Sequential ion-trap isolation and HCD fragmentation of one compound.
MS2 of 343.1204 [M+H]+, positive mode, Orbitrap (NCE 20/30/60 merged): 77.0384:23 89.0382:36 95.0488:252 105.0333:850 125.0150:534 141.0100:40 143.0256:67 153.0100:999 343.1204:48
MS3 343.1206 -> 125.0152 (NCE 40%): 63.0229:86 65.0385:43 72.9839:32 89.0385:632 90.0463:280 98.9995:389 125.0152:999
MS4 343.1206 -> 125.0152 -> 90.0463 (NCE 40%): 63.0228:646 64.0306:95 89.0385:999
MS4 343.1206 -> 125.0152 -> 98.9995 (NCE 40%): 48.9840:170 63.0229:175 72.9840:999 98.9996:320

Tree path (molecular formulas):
C19H20ClN2O2+ -(C12H14N2O2)-> C7H6Cl+ -(Cl)-> C7H6+
C19H20ClN2O2+ -(C12H14N2O2)-> C7H6Cl+ -(C2H2)-> C5H4Cl+
1. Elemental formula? C19H19ClN2O2
2. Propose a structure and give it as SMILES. c1c(Cl)ccc(C)c1C(=O)N1CCN(C(=O)c2ccccc2)CC1
